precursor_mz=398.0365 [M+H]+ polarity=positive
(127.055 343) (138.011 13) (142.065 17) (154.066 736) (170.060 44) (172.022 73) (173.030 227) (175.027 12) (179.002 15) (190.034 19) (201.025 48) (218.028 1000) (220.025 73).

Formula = C19H12ClN3O3S
Smiles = O=S1(=O)c2cccc3cccc(c23)N1Cc1nc(-c2cccc(Cl)c2)no1
Instrument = Bruker timsTOF Pro 2
Collision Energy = 40 eV
Ccs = 187.2
